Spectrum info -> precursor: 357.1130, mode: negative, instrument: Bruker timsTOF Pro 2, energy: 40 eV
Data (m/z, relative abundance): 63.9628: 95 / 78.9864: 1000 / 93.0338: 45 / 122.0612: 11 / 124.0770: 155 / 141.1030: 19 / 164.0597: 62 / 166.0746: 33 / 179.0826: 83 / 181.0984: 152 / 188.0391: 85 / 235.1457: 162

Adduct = [M-H]-
Formula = C15H22N2O6S
Groups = carboxylic acid, amide, sulfonamide, piperidine, furan
Smiles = Cc1oc(CN(C)C(=O)C2CCCCN2S(C)(=O)=O)cc1C(=O)O
